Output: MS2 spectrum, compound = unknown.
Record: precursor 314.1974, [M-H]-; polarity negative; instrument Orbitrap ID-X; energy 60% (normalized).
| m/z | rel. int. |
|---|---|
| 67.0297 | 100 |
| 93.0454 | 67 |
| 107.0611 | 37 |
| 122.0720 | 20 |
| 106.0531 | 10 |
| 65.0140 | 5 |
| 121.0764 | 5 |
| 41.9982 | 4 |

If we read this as [M-H]-, the neutral should be 314.1974 + 1.0073 = 315.2047 Da.
5 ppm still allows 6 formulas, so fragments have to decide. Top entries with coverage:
C12H25F4N5 +0.2 ppm, 4%
C16H29NO5 +0.3 ppm, 2%
C17H25N5O -3.9 ppm, 100%
C9H27ClFN9 -4.8 ppm, 4%
Scoring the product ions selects C17H25N5O (mass error -3.9 ppm, RDBE 8).
Product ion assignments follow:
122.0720 C6H8N3-, loss of C11H16N2O
121.0764 C7H9N2-, loss of C10H15N3O
107.0611 C6H7N2-, loss of C11H17N3O
106.0531 C6H6N2-, loss of C11H18N3O
93.0454 C5H5N2-, loss of C12H19N3O
67.0297 C3H3N2-, loss of C14H21N3O
65.0140 C3HN2-, loss of C14H23N3O
The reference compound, OC1CC(Cn2cccn2)CC1NCc1cc(C2CCC2)[nH]n1, has the formula C17H25N5O.
Without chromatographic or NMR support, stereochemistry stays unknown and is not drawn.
